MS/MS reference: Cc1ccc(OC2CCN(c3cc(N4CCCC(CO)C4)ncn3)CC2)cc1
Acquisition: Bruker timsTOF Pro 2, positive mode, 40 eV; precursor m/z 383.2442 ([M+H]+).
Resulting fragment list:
| m/z | rel. int. |
|---|---|
| 148.0758 | 4 |
| 161.0837 | 3 |
| 175.1001 | 2 |
| 191.1297 | 6 |
| 193.1221 | 6 |
| 203.1301 | 8 |
| 207.1343 | 8 |
| 208.1337 | 5 |
| 217.1452 | 4 |
| 220.1451 | 5 |
| 221.1408 | 29 |
| 222.1478 | 26 |
| 233.1420 | 3 |
| 234.1495 | 21 |
| 245.1768 | 9 |
| 247.1561 | 15 |
| 261.1719 | 16 |
| 275.1874 | 44 |
| 383.2453 | 100 |
